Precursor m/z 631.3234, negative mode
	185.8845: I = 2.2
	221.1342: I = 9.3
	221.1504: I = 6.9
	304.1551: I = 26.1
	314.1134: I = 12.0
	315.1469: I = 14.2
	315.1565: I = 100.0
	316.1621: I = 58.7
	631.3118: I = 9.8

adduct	[2M-H]-
formula	C15H20N6O2
precursor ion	C30H39N12O4-
fragments	315.1565 C15H19N6O2-
instrument	Bruker timsTOF Pro 2
collision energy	20/40/60 eV combined
ccs	220.3
